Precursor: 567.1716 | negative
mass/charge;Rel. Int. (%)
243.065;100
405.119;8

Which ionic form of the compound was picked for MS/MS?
[M-H]-
What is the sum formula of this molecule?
C26H32O14
Neutral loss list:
C6H10O5 (an anhydrohexose) to 405.119
Assigned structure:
OCC1OC(Oc2cc(O)cc(C=Cc3ccc(OC4OC(CO)C(O)C(O)C4O)cc3O)c2)C(O)C(O)C1O
Annotated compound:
Mulberroside A
Instrument:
Orbitrap ID-X
Energy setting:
NCE 30%
